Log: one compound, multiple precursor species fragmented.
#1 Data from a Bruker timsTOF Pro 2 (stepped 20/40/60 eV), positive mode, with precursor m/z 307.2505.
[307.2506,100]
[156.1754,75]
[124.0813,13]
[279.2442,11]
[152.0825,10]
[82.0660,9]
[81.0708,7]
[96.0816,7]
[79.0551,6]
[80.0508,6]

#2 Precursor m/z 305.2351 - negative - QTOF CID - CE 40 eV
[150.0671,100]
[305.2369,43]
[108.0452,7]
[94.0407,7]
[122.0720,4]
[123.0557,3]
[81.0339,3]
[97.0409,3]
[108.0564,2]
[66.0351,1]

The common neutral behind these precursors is 306.2432 from 307.2505 as [M+H]+, 306.2424 from 305.2351 as [M-H]-.
1. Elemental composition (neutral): C17H30N4O
2. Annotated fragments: from the [M-H]- precursor, 150.0671 C7H8N3O-; 122.0720 C6H8N3-; 94.0407 C4H4N3-
3. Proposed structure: CC(C)(C)C1CCCN(C(=O)CCCCc2c[nH]nn2)CC1
